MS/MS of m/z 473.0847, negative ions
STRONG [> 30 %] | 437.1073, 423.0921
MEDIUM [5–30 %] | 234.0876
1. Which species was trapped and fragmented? [M+Cl]-
2. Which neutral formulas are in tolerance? C19H17F3N4O5 (+0.4 ppm), C25H15F5N2 (-0.5 ppm), C12H25F2N4O7PS (+0.8 ppm); 145 CHNOPSFCl formulas within 5 ppm
3. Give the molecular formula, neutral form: C19H17F3N4O5
4. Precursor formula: C19H17ClF3N4O5-
5. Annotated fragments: 437.1073 C19H16F3N4O5-; 423.0921 C18H14F3N4O5-
6. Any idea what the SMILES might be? C(C(=O)Nc1ccc(OC(F)(F)F)cc1)n1c(=O)c2c(OC)c(C)cnc2n(C)c1=O
7. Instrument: Orbitrap ID-X
8. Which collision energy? NCE 20%
